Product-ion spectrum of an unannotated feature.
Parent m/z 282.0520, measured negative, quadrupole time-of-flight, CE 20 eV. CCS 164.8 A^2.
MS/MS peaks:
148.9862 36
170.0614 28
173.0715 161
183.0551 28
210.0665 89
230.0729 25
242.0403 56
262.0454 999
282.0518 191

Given [M-H]-, one obtains M = 282.0520 + 1.0073 = 283.0593 Da.
With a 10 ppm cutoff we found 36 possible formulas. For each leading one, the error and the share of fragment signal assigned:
C12H11F2N3OS +0.7 ppm, 100%
C7H14F4NO4P -1.3 ppm, 96%
C9H12F3N3O2S -3.4 ppm, 96%
The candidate C12H11F2N3OS wins on explained fragment intensity; error +0.7 ppm, RDBE 8.
So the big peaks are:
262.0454 C12H9FN3OS-, loss of hydrogen fluoride (FH)
242.0403 C12H8N3OS-, loss of F2H2
Top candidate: 5-(difluoromethyl)-N-[(2,3-dihydro-1-benzofuran-5-yl)methyl]-1,3,4-thiadiazol-2-amine, C12H11F2N3OS, SMILES FC(F)c1nnc(NCc2ccc3c(c2)CCO3)s1
